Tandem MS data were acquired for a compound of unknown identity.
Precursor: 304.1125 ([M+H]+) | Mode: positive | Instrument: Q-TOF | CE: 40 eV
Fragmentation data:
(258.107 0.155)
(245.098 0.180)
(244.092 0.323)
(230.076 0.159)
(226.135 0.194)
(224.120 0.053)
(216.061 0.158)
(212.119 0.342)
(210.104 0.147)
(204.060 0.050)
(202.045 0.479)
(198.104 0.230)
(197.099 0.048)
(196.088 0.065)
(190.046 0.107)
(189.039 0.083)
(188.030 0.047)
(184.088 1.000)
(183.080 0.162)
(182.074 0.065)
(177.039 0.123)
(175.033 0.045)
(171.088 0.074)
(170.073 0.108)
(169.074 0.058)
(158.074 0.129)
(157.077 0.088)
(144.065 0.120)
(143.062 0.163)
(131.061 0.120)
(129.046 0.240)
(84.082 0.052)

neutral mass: 303.1041
precursor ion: C15H18N3O2S+
fragments: 212.119 C13H14N3+, 202.045 C10H8N3S+, 184.088 C11H10N3+
formula: C15H17N3O2S
rdbe: 9
groups: carboxylic acid, aniline nitrogen, thioether, benzene ring, piperidine
smiles: O=C(O)CSc1nc2ccccc2nc1N1CCCCC1
